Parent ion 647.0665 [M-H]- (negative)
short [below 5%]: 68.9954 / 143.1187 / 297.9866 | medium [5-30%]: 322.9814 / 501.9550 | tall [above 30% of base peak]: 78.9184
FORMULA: C31H30Br2N4O2
DIAGNOSTIC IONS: 78.9184 = bromide
SMILES: CCN(CC)CCC(=O)N1N=C(c2c(-c3ccccc3)c3cc(Br)ccc3[nH]c2=O)CC1c1ccc(Br)cc1
INSTRUMENT: Orbitrap ID-X
COLLISION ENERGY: NCE 60
